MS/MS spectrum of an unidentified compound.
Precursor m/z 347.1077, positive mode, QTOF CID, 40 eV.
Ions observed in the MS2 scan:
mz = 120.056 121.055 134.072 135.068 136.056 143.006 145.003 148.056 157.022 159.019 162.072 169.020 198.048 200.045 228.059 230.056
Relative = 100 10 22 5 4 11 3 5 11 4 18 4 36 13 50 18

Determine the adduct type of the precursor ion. [M+H]+
Molecular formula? C17H16ClFN4O
Which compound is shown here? 2-(2-chloro-4-fluorophenyl)-4-({imidazo[1,2-a]pyrimidin-2-yl}methyl)morpholine
Propose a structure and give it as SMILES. Fc1ccc(C2CN(Cc3cn4cccnc4n3)CCO2)c(Cl)c1
